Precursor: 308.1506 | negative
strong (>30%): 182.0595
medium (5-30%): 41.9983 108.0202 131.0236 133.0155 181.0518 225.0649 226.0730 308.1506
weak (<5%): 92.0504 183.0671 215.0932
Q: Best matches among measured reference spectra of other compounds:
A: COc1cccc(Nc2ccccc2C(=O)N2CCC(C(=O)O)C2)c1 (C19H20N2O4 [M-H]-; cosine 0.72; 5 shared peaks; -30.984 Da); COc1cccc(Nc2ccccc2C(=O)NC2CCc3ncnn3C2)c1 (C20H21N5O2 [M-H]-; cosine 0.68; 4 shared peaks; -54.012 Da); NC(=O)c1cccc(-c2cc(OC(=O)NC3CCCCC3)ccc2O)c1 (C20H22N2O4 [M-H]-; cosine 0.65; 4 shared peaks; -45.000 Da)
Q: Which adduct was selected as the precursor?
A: [M-H]-
Q: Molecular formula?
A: C17H19N5O
Q: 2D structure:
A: c1ccc(Oc2nc(NC3CCCCC3)c3[nH]cnc3n2)cc1
Q: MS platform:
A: Orbitrap ID-X
Q: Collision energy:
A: NCE 45%
